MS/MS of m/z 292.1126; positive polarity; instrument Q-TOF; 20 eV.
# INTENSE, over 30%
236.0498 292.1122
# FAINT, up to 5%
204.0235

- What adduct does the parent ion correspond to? [M+H]+
- Formula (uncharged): C14H17N3O2S
- What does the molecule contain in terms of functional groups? ester; methoxy; pyrazole; thiazole
- Translate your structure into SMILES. COC(=O)c1cnc(C=Cc2cnn(C(C)(C)C)c2)s1
